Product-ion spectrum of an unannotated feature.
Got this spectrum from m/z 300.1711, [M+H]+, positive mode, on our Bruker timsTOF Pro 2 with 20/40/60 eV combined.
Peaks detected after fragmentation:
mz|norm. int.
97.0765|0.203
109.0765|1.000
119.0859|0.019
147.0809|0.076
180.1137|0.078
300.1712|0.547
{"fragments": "180.1137 C9H14N3O+; 109.0765 C6H9N2+; 97.0765 C5H9N2+", "formula": "C17H21N3O2", "rdbe": "9", "smiles": "c1(C)cc(CNC(=O)C2CCc3cc(C)ccc3O2)n(C)n1"}
